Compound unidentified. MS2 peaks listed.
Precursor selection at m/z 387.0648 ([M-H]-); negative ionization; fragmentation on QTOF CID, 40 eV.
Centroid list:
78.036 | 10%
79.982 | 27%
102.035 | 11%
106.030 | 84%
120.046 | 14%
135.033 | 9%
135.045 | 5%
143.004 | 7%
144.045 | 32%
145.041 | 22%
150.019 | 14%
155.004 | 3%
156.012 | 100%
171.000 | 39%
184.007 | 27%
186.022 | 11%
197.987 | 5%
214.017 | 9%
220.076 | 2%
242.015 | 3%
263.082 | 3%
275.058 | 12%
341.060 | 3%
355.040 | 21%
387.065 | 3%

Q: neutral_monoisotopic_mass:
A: 388.0729
Q: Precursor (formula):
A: C18H15N2O6S-
Q: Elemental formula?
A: C18H16N2O6S
Q: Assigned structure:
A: c1cccc(-c2cnc(COC(=O)c3cc(S(N)(=O)=O)ccc3OC)o2)c1
